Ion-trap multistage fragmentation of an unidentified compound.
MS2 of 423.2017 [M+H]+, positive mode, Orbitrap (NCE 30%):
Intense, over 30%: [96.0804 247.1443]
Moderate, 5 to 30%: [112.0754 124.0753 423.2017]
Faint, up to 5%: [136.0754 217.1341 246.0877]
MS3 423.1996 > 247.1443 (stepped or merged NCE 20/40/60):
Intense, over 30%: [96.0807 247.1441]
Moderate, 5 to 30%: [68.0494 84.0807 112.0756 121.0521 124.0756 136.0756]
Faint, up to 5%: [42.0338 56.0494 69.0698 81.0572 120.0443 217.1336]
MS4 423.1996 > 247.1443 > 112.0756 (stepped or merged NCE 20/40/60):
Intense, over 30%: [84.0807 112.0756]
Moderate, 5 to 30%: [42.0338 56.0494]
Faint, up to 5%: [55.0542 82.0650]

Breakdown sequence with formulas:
C21H26F3N4O2+ -(C7H7F3N2)-> C14H19N2O2+ -(C8H9NO)-> C6H10NO+
Q: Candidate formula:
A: C21H25F3N4O2
Q: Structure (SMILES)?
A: FC(F)(F)c1cccnc1N(C)C1CCCN(CC(=O)Nc2ccccc2OC)C1
